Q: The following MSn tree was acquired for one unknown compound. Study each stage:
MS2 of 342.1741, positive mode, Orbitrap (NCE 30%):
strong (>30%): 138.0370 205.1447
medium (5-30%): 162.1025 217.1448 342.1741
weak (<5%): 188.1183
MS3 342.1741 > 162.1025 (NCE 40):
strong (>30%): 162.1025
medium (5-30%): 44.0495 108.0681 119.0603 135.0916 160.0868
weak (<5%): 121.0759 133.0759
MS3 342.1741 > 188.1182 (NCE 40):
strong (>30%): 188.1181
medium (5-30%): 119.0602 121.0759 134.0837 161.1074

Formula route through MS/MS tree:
C18H24N5S+ -(C9H12N2S)-> C9H12N3+
C18H24N5S+ -(C7H10N2S)-> C11H14N3+
{"adduct": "[M+H]+", "formula": "C18H23N5S", "smiles": "c1cc(N2CCN(Cc3nc4c(s3)CCC4)CC2)nnc1C1CC1"}
